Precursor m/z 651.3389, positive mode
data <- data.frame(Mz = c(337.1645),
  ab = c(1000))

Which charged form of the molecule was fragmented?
[2M+Na]+
Composition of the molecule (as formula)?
C17H22N4O2
Instrument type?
Bruker timsTOF Pro 2
Which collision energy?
40 eV
Collision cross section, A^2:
267.6
